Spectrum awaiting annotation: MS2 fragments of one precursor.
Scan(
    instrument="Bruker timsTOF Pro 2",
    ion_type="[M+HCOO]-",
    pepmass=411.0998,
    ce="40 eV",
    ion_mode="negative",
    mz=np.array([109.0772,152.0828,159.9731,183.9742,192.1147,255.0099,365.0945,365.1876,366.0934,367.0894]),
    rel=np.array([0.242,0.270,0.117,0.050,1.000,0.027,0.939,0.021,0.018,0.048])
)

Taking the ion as [M+HCOO]-, the neutral mass is 411.0998 - 44.9982 = 366.1016 Da.
The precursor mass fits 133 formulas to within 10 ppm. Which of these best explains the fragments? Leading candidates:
C14H23ClN2O5S -0.1 ppm, 99%
C17H20Cl2N4O +0.5 ppm, 99%
C11H18N4O10 -1.9 ppm, 99%
Fragments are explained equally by C17H20Cl2N4O and C11H18N4O10; identified formula C17H20Cl2N4O (+0.5 ppm, RDBE 9).
Explained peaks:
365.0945 C17H19Cl2N4O-, loss of formic acid from the adduct (CH2O2)
192.1147 C10H14N3O-, loss of C8H7Cl2NO2
183.9742 C8H4Cl2N-, loss of C10H17N3O3
159.9731 C6H4Cl2N-, loss of C12H17N3O3
152.0828 C7H10N3O-, loss of C11H11Cl2NO2
109.0772 C6H9N2-, loss of C12H12Cl2N2O3
Observed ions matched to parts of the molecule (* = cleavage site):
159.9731 *N(*)c1ccc(Cl)cc1Cl
152.0828 *NC(=O)c1cn(C)nc1CC
109.0772 *c1cn(C)nc1CC
The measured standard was N-[1-(2,4-dichlorophenyl)pyrrolidin-3-yl]-3-ethyl-1-methyl-1H-pyrazole-4-carboxamide (C17H20Cl2N4O), SMILES CCc1nn(C)cc1C(=O)NC1CCN(c2ccc(Cl)cc2Cl)C1.
Stereochemistry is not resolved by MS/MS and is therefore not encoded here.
